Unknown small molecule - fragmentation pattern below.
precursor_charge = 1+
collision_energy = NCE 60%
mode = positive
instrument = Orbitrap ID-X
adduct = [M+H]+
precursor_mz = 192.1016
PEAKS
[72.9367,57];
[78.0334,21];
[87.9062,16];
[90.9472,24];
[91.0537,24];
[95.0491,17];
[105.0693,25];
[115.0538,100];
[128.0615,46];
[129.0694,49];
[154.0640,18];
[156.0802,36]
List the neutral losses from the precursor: H4O2 (two waters) to 156.0802. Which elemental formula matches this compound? C11H13NO2. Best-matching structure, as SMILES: CNC1(C(=O)O)CCc2ccccc21.
